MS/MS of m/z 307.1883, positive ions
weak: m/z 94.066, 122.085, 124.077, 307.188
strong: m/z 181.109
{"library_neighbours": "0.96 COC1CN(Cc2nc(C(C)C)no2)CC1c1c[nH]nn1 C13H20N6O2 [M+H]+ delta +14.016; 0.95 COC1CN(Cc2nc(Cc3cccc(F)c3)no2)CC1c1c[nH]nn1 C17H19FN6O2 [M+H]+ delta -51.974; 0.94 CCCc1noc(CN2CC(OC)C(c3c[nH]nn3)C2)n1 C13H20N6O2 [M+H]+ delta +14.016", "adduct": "[M+H]+", "candidate_formulas": "C14H22N6O2 (+2.0 ppm), C19H27FS (-2.4 ppm), C14H30N2OS2 (+3.5 ppm), C13H26N2O6 (+6.3 ppm), C11H26N6O2S (-9.1 ppm); 20 CHNOPSFCl formulas within 10 ppm", "formula": "C14H22N6O2", "precursor_ion": "C14H23N6O2+", "groups": "methoxy, tertiary amine, pyrrolidine", "smiles": "COC1CN(Cc2nc(CC(C)C)no2)CC1c1c[nH]nn1", "instrument": "Bruker timsTOF Pro 2", "collision_energy": "20 eV", "ccs": "176.2"}
